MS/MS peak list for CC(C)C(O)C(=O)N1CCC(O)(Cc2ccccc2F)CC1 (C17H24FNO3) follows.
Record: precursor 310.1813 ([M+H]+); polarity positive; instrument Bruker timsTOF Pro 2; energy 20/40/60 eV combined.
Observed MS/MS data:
| m/z | rel. int. | ion |
|---|---|---|
| 109.0455 | 24 | C7H6F+ |
| 123.0613 | 3 | C8H8F+ |
| 127.0552 | 3 |  |
| 133.0456 | 6 | C9H6F+ |
| 135.0611 | 8 | C9H8F+ |
| 146.0533 | 5 | C10H7F+ |
| 147.0610 | 16 | C10H8F+ |
| 150.0721 | 10 | C9H9FN+ |
| 160.0688 | 4 | C11H9F+ |
| 161.0765 | 3 | C11H10F+ |
| 163.0921 | 5 | C11H12F+ |
| 175.0923 | 8 | C12H12F+ |
| 176.0884 | 11 | C11H11FN+ |
| 190.1035 | 5 | C12H13FN+ |
| 192.1191 | 27 | C12H15FN+ |
| 218.0982 | 22 | C13H13FNO+ |
| 274.1606 | 6 | C17H21FNO+ |
| 292.1714 | 100 | C17H23FNO2+ |
| 310.1818 | 18 | C17H25FNO3+ |
Ion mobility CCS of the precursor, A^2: 173.4
